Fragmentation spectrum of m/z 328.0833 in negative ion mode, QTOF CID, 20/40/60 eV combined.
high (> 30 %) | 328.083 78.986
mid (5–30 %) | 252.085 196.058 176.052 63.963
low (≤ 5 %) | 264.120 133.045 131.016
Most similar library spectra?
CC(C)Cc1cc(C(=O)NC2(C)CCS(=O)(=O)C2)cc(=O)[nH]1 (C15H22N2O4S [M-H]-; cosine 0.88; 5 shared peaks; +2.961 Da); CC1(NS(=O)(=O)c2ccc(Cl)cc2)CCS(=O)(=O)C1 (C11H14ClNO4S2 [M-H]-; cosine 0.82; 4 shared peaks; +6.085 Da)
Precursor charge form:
[M-H]-
Possible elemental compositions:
C15H17F2NO3S (+2.6 ppm), C9H19N3O8S (+3.9 ppm), C14H20Cl2F3N (-5.8 ppm), C18H16FNO2S (+6.1 ppm), C15H14F3NO4 (+9.4 ppm); 63 CHNOPSFCl formulas within 10 ppm
Top-ranked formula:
C15H17F2NO3S
What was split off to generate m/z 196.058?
C5H8O2S
Molecular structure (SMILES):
CC1(NC(=O)C2CC2c2cccc(F)c2F)CCS(=O)(=O)C1
